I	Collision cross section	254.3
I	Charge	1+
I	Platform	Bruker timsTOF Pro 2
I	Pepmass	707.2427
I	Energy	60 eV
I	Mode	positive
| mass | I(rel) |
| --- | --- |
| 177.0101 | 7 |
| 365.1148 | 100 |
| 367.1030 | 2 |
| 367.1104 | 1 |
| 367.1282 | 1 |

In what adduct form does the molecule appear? [2M+Na]+. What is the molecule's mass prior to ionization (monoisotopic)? 342.1263. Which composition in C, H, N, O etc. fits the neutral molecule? C16H18N6OS. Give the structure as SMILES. Cc1nc(CNC(=O)N2CCN(c3cc(C#N)ccn3)CC2)cs1.
